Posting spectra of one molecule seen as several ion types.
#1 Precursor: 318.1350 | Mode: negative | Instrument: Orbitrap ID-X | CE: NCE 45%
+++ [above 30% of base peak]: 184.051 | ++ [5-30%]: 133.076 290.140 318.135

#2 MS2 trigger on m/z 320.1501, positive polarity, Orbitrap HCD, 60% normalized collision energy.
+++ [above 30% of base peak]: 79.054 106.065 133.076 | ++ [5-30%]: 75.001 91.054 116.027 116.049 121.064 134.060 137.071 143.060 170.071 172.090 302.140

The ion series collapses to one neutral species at 319.1423 from 318.1350 as [M-H]-; 319.1428 from 320.1501 as [M+H]+.
{"formula": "C18H17N5O", "fragments": "from the [M+H]+ precursor, 302.140 C18H16N5+, 143.060 C9H7N2+, 133.076 C8H9N2+, 116.049 C8H6N+, 79.054 C6H7+", "smiles": "O=C(Nc1cccc(-c2ccn[nH]2)c1)c1ncnc2c1CCCC2"}
